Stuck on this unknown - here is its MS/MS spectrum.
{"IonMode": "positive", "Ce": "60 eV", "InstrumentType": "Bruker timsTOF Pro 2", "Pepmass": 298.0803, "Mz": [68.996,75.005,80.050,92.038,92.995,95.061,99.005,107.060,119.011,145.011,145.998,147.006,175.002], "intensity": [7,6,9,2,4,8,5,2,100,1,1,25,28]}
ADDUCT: [M+H]+
NEUTRAL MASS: 297.0725
PRECURSOR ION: C13H11F3N3O2+
FRAGMENTS: 175.002 C7H2F3O2+, 147.006 C6H2F3O+, 119.011 C5H2F3+
FORMULA: C13H10F3N3O2
RDBE: 9
GROUPS: amide, phenol, benzene ring, pyrazole, aryl fluoride
NAME: 2,3,6-trifluoro-5-{1H,4H,5H,6H,7H-pyrazolo[4,3-c]pyridine-5-carbonyl}phenol
SMILES: O=C(c1cc(F)c(F)c(O)c1F)N1CCc2[nH]ncc2C1
